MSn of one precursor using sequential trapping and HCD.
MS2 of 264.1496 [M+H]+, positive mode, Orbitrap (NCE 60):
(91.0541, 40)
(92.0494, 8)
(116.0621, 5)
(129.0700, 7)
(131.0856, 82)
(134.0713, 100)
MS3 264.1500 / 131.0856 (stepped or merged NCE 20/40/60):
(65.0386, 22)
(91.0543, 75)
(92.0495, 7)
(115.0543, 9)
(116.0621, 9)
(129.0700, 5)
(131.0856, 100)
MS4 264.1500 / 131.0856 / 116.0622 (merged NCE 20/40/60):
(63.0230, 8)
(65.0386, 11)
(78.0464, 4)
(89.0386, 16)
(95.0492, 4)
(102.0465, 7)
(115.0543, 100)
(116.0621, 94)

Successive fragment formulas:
C17H18N3+, minus C7H7N3 gives C10H11+, minus CH3 gives C9H8+
Assigned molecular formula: C17H17N3. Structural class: Benzenoids > Tetralins. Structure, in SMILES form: c1ccc2c(c1)CCCC2Nc1nc2ccccc2[nH]1.
